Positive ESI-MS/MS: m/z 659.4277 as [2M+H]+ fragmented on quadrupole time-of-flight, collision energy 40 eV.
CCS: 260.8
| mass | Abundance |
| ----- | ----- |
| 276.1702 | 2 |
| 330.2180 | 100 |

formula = C19H27N3O2
fragments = 330.2180 C19H28N3O2+
smiles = O=C(Nc1cccc(N2CCN(CC3CC3)CC2)c1)C1CCCO1
